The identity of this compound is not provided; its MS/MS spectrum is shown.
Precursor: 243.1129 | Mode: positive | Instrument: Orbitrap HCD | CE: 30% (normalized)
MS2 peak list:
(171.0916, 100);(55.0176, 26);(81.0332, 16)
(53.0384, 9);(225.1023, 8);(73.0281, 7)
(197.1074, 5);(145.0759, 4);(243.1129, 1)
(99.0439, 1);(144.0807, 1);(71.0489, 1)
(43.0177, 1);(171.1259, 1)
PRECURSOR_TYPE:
[M+H]+
If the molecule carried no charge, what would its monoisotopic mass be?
242.1055
Which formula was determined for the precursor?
C14H15N2O2+
For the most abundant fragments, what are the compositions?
171.0916 C11H11N2+; 81.0332 C5H5O+; 55.0176 C3H3O+
Write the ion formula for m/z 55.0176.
C3H3O+
Which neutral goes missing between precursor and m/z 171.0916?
C3H4O2
Give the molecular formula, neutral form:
C14H14N2O2
How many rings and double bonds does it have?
9
Detected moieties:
carboxylic acid, benzene ring, pyrazole
Proposed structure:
O=C(O)C1CCC1n1cc(-c2ccccc2)cn1
Library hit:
2-(4-phenyl-1H-pyrazol-1-yl)cyclobutane-1-carboxylic acid
